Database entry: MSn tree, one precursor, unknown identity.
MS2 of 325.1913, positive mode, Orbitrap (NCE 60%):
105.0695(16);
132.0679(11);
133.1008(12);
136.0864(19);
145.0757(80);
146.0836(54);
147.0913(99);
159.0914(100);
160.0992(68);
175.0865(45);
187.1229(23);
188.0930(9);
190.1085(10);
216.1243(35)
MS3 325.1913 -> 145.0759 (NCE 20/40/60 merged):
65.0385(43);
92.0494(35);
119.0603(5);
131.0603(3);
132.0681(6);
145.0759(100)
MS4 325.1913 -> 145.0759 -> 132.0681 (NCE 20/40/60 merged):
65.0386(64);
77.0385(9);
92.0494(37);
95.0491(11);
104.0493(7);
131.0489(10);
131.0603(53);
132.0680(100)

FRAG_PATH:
C20H25N2O2+ -(C11H16O2)-> C9H9N2+ -(CH)-> C8H8N2+
Name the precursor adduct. [M+H]+. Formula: C20H24N2O2. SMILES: CCc1nc2ccccc2n1CC(O)COc1ccc(C)c(C)c1.
